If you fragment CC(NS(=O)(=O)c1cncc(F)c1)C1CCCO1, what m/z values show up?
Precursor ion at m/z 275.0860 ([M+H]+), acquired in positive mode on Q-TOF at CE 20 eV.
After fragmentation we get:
S, above 30% of base peak:
99.081 [C6H11O+]	275.087 [C11H16FN2O3S+]	114.092 [C6H12NO+]
M, 5-30%:
177.013 [C5H6FN2O2S+]	203.029 [C7H8FN2O2S+]	81.070 [C6H9+]
W, below 5%:
112.076 [C6H10NO+]	113.084 [C6H11NO+]	115.101 [C6H13NO+]	97.065 [C6H9O+]	70.065 [C4H8N+]
Collision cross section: 157.9
